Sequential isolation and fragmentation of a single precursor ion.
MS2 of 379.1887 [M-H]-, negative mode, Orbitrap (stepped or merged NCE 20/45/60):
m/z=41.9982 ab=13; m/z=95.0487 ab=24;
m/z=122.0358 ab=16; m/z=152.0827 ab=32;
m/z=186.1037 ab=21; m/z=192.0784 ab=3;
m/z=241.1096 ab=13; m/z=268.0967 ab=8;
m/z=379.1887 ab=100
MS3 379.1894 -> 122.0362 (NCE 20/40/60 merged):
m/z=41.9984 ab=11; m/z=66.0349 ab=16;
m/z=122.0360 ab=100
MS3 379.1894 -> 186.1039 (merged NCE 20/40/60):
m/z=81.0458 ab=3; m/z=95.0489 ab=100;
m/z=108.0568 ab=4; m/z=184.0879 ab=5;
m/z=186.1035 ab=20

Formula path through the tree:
C20H23N6O2- -(C15H19N3O)-> C5H4N3O-
C20H23N6O2- -(C9H11N3O2)-> C11H12N3-
formula	C20H24N6O2
smiles	Cc1cc(NC(=O)Cn2nc3n(c2=O)CCCCC3)n(Cc2ccccc2)n1
